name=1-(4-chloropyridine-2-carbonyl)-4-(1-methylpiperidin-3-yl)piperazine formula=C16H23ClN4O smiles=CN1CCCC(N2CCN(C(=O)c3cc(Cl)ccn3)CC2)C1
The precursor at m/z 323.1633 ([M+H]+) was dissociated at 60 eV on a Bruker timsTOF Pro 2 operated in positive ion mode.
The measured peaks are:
mz,intensity,formula
70.0660,10,C4H8N+
96.0814,8,C6H10N+
98.0971,100,C6H12N+
CCS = 169.0
